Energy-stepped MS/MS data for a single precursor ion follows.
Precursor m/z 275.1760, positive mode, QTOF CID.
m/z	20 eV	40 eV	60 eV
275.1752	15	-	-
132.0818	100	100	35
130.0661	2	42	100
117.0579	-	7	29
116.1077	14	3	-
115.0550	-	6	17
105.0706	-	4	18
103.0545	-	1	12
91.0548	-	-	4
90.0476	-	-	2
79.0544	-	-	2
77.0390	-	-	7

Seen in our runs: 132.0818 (C9H10N+) tops the low-energy scan, 130.0661 (C9H8N+) tops the high-energy scan.
{"adduct": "[M+H]+", "fragments": "132.0818 C9H10N+, 130.0661 C9H8N+, 117.0579 C8H7N+, 116.1077 C6H14NO+, 115.0550 C9H7+, 105.0706 C8H9+, 103.0545 C8H7+", "formula": "C16H22N2O2", "smiles": "CN(C(=O)C1Cc2ccccc2CN1)C1CCOCC1"}
